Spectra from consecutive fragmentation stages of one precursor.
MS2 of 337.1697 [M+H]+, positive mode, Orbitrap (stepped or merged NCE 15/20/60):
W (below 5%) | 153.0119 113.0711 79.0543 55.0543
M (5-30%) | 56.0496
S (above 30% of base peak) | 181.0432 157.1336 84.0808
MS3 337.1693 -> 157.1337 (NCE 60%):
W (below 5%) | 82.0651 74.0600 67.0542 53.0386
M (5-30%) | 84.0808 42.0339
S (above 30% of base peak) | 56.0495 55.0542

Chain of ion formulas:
C16H25N4O2S+ -(C8H8N2OS)-> C8H17N2O+
Formula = C16H24N4O2S
Smiles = CC(=O)N(C)C1CCN(C(=O)Nc2nc3c(s2)CCCC3)CC1
